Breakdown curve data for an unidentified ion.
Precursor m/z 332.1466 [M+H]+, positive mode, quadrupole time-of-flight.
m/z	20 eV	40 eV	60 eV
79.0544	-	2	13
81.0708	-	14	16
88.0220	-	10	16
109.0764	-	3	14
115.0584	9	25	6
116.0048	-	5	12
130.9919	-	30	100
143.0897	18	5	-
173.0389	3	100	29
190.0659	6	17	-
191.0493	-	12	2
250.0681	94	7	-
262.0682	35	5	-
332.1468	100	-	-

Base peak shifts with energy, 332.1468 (C14H26N3O2S2+) first, then 130.9919 (C3H3N2O2S+) at the top of the ramp.
What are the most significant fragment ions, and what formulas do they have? 262.0682 C9H16N3O2S2+, 250.0681 C8H16N3O2S2+, 143.0897 C8H15S+, 130.9919 C3H3N2O2S+, 115.0584 C6H11S+, 109.0764 C6H9N2+, 88.0220 C3H6NS+, 81.0708 C6H9+. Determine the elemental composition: C14H25N3O2S2. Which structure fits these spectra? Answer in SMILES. C1SCCN(S(=O)(=O)c2cn(C(C)C)cn2)C1C(C)(C)C.
